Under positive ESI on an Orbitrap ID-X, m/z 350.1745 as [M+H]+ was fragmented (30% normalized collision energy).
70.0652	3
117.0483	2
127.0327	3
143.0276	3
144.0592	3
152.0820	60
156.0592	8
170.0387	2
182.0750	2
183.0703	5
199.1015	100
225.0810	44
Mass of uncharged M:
349.1685
What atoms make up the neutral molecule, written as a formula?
C15H23N7OS
Label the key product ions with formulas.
225.0810 C9H13N4OS+; 199.1015 C8H15N4S+; 183.0703 C7H11N4S+; 156.0592 C6H10N3S+; 152.0820 C7H10N3O+; 144.0592 C5H10N3S+; 70.0652 C4H8N+
Contained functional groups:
urea; piperazine; pyrazole
Canonical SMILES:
CCc1nsc(N2CCN(C(=O)Nc3cn(C)nc3CC)CC2)n1
